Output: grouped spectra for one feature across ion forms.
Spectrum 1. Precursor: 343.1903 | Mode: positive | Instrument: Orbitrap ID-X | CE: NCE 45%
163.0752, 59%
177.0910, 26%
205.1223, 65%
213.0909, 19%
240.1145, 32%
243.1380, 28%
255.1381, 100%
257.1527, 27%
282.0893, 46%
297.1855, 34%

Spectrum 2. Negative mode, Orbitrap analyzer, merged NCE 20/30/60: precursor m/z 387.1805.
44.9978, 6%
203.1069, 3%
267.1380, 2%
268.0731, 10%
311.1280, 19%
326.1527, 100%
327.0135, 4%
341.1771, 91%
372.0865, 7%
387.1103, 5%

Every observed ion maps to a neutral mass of 342.1830 from 343.1903 as [M+H]+, 342.1823 from 387.1805 as [M+HCOO]-.
1. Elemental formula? C21H26O4
2. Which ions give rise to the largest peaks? from the [M+HCOO]- precursor, 326.1527 C20H22O4-, 311.1280 C19H19O4-, 268.0731 C16H12O4-, 44.9978 CHO2-
3. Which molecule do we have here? Neotriptophenolide
4. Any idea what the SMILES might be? COc1c(C(C)C)cc(O)c2c1CCC1C3=C(CCC21C)C(=O)OC3
5. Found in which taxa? Tripterygium wilfordii, Tripterygium hypoglaucum
